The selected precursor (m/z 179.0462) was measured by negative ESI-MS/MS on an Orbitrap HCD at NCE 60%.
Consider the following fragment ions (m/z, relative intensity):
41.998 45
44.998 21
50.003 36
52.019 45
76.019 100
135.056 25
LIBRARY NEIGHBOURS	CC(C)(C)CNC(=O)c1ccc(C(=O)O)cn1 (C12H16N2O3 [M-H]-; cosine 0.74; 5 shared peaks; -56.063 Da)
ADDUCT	[M-H]-
NEUTRAL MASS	180.0535
FORMULA	C8H8N2O3
FRAGMENTS	76.019 C5H2N-, 44.998 CHO2-, 41.998 CNO-
RDBE	6
SMILES	CNC(=O)c1ccc(C(=O)O)cn1
